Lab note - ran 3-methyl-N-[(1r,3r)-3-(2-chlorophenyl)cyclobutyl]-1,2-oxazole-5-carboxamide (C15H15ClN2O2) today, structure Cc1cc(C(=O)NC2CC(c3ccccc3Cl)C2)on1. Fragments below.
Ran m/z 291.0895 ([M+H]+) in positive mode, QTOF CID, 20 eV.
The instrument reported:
82.029   2 = C4H4NO+
125.016   3 = C7H6Cl+
127.051   15 = C5H7N2O2+
129.071   16 = C10H9+
130.078   25 = C10H10+
165.047   100 = C10H10Cl+
249.044   2
291.091   4 = C15H16ClN2O2+
